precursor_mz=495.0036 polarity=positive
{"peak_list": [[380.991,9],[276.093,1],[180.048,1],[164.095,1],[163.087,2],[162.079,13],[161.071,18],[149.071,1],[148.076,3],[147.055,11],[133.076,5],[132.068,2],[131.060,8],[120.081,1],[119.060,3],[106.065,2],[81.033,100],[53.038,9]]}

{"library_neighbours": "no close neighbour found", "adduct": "[M+H]+", "neutral_mass": "493.9970", "formula": "C20H19BrN2O4S2", "smiles": "COc1ccc(C=NNS(=O)(=O)c2ccc(Br)cc2)cc1CSCc1ccco1", "instrument": "Orbitrap ID-X", "collision_energy": "stepped or merged NCE 20/30/60"}
